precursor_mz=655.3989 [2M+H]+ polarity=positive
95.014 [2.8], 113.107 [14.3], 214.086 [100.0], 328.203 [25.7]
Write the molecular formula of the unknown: C19H25N3O2. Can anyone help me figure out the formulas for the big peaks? 328.203 C19H26N3O2+, 214.086 C13H12NO2+, 113.107 C6H13N2+. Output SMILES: c1cc(CNC(=O)c2ccco2)ccc1CN1CCN(CC)CC1. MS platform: Bruker timsTOF Pro 2. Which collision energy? 60 eV. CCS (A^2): 244.4.
